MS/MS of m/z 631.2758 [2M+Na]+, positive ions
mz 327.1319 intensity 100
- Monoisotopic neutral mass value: 304.1423
- Give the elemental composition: C16H20N2O4
- Which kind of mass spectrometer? Bruker timsTOF Pro 2
- Which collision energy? 40 eV
- CCS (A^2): 291.4
